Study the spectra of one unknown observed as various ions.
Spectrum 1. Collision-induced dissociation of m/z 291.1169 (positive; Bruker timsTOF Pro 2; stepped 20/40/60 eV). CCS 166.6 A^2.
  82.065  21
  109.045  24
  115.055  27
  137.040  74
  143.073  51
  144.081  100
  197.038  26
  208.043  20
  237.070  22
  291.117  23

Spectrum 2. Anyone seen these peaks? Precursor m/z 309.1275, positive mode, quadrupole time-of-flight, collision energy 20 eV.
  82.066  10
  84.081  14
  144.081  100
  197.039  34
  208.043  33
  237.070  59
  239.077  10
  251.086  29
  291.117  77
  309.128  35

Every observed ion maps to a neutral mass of 308.1202 from 291.1169 as [M+H-H2O]+; 308.1202 from 309.1275 as [M+H]+.
Top-ranked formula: C15H20N2O3S. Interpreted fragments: from the [M+H]+ precursor, 291.117 C15H19N2O2S+, 237.070 C11H13N2O2S+, 208.043 C10H10NO2S+, 197.039 C8H9N2O2S+, 144.081 C10H10N+. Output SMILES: CC#CCNc1cccc(S(=O)(=O)N2CCC(O)CC2)c1.
